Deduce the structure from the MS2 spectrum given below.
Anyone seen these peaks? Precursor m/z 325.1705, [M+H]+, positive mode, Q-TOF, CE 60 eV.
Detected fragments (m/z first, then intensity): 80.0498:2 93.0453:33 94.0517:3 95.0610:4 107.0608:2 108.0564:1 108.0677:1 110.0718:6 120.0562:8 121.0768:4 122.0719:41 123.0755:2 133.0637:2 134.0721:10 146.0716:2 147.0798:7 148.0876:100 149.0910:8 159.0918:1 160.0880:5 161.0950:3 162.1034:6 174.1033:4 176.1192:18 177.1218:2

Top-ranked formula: C15H24N4O2S
Can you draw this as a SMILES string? Cc1cnc(N2CCCC(S(=O)(=O)NC3CCCC3)C2)nc1
Proposed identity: N-cyclopentyl-1-(5-methylpyrimidin-2-yl)piperidine-3-sulfonamide
